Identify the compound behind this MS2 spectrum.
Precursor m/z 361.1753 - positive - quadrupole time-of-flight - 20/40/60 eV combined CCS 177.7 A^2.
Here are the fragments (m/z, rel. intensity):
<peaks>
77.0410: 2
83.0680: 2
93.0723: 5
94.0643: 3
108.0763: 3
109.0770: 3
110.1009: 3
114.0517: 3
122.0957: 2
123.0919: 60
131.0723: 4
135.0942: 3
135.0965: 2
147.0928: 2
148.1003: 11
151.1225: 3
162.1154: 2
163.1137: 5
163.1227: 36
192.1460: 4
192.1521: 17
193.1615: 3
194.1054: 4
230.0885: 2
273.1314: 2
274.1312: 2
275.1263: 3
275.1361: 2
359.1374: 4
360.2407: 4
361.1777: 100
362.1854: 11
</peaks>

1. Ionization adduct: [M+Na]+
2. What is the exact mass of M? 338.1855
3. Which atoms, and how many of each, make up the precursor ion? C18H22N6NaO+
4. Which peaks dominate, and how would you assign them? 192.1521 C11H18N3+, 163.1227 C10H15N2+, 123.0919 C7H11N2+
5. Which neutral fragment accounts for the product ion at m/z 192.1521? C7H4N3NaO
6. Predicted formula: C18H22N6O
7. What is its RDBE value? 11
8. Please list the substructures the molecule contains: tertiary amine, pyridine, pyrrolidine, pyrazole
9. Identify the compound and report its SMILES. Cc1nn(C)c(C)c1C1CCCN1Cc1nc(-c2ccccn2)no1
